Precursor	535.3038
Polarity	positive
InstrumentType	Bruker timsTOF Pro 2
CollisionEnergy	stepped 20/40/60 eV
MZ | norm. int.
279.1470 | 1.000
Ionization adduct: [2M+Na]+. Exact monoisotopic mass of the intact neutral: 256.1576. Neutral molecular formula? C16H20N2O. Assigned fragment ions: 279.1470 C16H20N2NaO+.
